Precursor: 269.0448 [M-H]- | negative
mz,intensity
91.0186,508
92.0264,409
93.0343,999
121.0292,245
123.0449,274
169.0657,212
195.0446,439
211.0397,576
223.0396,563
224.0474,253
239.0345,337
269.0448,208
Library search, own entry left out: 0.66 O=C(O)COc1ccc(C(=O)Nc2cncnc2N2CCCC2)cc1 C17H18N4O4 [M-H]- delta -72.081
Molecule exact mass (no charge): 270.0528
Candidate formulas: C10H11ClN4O3 (+0.4 ppm), C15H10O5 (-2.8 ppm), C6H9F3N6OS (+3.7 ppm), C7H12ClFN4O4 (-3.8 ppm); 18 CHNOPSFCl formulas within 5 ppm
Give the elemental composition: C15H10O5
Precursor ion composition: C15H9O5-
Biosynthetic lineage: Shikimates and Phenylpropanoids > Flavonoids > Flavonols
Q: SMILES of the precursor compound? O=c1c(O)c(-c2ccc(O)cc2)oc2cc(O)ccc12
Putative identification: 3,7,4'-Trihydroxyflavone
MS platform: Orbitrap ID-X
CE: NCE 60%
